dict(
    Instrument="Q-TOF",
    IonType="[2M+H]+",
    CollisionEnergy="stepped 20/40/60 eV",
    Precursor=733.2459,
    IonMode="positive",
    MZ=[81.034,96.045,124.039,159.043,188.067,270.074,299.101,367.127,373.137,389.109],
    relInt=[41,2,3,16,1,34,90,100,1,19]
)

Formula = C18H17F3N2O3
Fragments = 270.074 C13H11F3NO2+, 81.034 C5H5O+
Groups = amide, lactam, benzene ring, furan, trifluoromethyl
Smiles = O=C(NC(c1ccccc1)C(F)(F)F)C1CC(=O)N(Cc2ccco2)C1
